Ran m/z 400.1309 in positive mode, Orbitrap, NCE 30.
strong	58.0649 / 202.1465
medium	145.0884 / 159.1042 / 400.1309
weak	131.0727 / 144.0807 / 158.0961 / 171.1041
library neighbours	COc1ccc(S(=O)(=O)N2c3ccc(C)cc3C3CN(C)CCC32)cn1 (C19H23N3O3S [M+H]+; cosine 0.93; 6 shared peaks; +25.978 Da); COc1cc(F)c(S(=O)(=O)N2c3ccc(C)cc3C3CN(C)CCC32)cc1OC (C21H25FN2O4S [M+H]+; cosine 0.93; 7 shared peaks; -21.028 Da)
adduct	[M+H]+
neutral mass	399.1228
formula	C18H20F3N3O2S
groups	tertiary amine, aniline nitrogen, sulfonamide, benzene ring, piperidine, trifluoromethyl
smiles	Cc1ccc2c(c1)C1CN(C)CCC1N2S(=O)(=O)c1c[nH]c(C(F)(F)F)c1
